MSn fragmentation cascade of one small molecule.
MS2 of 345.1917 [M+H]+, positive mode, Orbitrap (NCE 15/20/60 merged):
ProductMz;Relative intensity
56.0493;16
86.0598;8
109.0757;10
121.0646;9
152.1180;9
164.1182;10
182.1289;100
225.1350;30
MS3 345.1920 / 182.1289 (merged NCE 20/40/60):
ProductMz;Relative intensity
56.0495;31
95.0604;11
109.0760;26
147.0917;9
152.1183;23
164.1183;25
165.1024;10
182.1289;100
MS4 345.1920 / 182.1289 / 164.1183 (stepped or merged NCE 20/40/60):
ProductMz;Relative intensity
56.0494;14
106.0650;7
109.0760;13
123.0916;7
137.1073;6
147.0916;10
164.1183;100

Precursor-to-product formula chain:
C18H25N4O3+, minus C9H9NO2 gives C9H16N3O+, minus H2O gives C9H14N3+
Which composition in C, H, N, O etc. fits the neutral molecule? C18H24N4O3. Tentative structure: Cc1c(C2OCCC2NC(=O)NC(C)c2cccc(O)c2)cnn1C.
